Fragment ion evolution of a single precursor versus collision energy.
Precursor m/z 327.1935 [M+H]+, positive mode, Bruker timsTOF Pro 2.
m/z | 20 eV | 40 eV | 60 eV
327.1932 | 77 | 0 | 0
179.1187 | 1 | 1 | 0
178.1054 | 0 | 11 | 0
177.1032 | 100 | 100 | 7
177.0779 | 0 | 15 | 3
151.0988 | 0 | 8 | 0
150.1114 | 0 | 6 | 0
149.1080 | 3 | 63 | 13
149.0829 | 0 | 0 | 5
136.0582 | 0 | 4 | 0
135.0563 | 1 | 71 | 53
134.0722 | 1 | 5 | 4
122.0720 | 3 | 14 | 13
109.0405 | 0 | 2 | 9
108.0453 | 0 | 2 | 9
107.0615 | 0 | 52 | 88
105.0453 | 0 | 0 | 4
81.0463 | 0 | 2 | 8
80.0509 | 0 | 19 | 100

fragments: 177.1032 C10H13N2O+, 177.0779 C8H9N4O+, 149.1080 C9H13N2+, 135.0563 C7H7N2O+, 122.0720 C6H8N3+, 107.0615 C6H7N2+
formula: C17H22N6O
smiles: CCCn1ncc(C(=O)N2CCc3nc(N)ncc3C2)c1C1CC1
